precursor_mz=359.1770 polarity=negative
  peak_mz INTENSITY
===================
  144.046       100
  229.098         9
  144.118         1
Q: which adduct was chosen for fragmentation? [M-H]-
Formula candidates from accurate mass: C18H27F3N2S (-1.2 ppm), C23H24N2O2 (+1.4 ppm), C16H29N2O5P (+8.0 ppm), C18H22F2N6 (-8.7 ppm); 59 CHNOPSFCl formulas within 10 ppm
Which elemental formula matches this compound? C23H24N2O2
Assign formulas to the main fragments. 229.098 C13H13N2O2-, 144.046 C9H6NO-
What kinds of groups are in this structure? amide; benzene ring; pyridine
Which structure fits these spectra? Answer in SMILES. CCCN(C(=O)c1cc2ccccc2c(=O)[nH]1)C1CCc2ccccc2C1
Instrument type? Bruker timsTOF Pro 2
Collision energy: 40 eV
CCS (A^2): 194.5
